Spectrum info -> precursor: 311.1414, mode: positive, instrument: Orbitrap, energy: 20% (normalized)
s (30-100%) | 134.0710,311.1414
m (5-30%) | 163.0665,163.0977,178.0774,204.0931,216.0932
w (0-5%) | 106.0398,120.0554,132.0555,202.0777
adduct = [M+H]+
formula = C16H15FN6
precursor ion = C16H16FN6+
rdbe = 12
smiles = CN(c1ncnc2ccc(F)cc12)C1CN(c2cnccn2)C1
name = 6-fluoro-N-methyl-N-[1-(pyrazin-2-yl)azetidin-3-yl]quinazolin-4-amine
